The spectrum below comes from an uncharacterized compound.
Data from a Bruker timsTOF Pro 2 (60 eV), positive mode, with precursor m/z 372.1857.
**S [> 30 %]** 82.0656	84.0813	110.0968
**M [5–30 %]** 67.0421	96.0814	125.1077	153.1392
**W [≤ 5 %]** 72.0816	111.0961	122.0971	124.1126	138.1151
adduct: [M+H]+
neutral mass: 371.1780
formula: C19H25N5OS
rdbe: 10
groups: amide; tertiary amine; benzene ring; pyrrolidine
smiles: Cc1ccc(NC(=O)c2nnc(CN3CCC(N4CCCC4)C3)s2)cc1
